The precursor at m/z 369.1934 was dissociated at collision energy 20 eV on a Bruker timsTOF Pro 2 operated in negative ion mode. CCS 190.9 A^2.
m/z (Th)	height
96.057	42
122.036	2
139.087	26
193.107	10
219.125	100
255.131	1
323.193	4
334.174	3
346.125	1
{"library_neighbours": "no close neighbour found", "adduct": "[M+HCOO]-", "formula": "C19H24N4O", "fragments": "219.125 C11H15N4O-; 193.107 C9H13N4O-; 139.087 C7H11N2O-; 96.057 C4H6N3-", "smiles": "C#CC(NC(=O)NCc1nccn1CCc1ccccc1)C(C)C", "name": "3-(4-methylpent-1-yn-3-yl)-1-{[1-(2-phenylethyl)-1H-imidazol-2-yl]methyl}urea"}
